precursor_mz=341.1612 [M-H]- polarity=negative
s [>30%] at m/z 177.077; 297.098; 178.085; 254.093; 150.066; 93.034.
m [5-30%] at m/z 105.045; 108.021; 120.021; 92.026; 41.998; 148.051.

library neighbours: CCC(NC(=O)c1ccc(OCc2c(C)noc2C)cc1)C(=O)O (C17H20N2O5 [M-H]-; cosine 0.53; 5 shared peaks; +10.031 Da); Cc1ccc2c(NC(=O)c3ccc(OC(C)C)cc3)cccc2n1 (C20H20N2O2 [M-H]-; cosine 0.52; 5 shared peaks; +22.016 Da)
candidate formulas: C12H23N8O2P (+0.9 ppm), C18H22N4O3 (-2.1 ppm), C15H28F2O4S (+2.5 ppm), C13H25F3N4OS (-4.8 ppm), C12H28Cl2N6O (-4.9 ppm); 26 CHNOPSFCl formulas within 5 ppm
formula: C18H22N4O3
diagnostic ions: 41.998 = cyanate
rdbe: 10
smiles: CC(C)Oc1ccc(C(=O)Nc2nn(C)c3c2C(C)CC(=O)N3)cc1
instrument: Orbitrap ID-X
collision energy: 60% (normalized)
